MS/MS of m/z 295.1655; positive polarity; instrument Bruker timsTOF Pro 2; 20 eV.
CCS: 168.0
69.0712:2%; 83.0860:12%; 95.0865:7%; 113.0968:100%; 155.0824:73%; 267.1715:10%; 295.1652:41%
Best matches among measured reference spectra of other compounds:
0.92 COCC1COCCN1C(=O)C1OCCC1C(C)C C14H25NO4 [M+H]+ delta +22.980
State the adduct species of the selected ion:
[M+H]+
Which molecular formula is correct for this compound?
C15H22N2O4
Main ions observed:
267.1715 C14H23N2O3+, 155.0824 C7H11N2O2+, 113.0968 C7H13O+, 95.0865 C7H11+, 83.0860 C6H11+
Calculate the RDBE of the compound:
6
What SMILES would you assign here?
CC(C)C1CCOC1C(=O)N1CC(c2cc(CO)on2)C1
